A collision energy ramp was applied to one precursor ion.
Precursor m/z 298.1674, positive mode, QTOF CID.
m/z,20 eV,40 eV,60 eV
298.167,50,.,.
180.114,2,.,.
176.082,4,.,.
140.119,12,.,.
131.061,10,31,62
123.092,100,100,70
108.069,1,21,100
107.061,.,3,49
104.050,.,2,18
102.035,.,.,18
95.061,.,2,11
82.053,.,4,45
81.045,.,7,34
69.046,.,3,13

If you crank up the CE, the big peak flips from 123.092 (C7H11N2+) to 108.069 (C6H8N2+).
{"adduct": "[M+H]+", "fragments": "140.119 C7H14N3+; 131.061 C8H7N2+; 123.092 C7H11N2+; 108.069 C6H8N2+; 107.061 C6H7N2+; 104.050 C7H6N+; 102.035 C7H4N+; 82.053 C4H6N2+", "formula": "C16H19N5O", "smiles": "CC(C)C(NC(=O)CNc1ccc(C#N)cc1)c1ncc[nH]1"}
